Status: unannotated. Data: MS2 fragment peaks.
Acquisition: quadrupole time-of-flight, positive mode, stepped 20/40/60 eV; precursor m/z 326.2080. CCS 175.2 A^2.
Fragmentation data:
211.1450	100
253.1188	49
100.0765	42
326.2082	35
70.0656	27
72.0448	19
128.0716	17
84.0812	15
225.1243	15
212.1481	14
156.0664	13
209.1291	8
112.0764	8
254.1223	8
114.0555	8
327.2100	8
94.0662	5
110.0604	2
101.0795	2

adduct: [M+H]+
neutral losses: C4H11N (diethylamine) to 253.1188
diagnostic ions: 84.0812 = tetrahydropyridinium (piperidine type)
formula: C16H27N3O4
groups: carboxylic acid, amide, urea, piperidine
smiles: CCN(CC)C(=O)N1CCCC(C(=O)N(CC(=O)O)C2CC2)C1
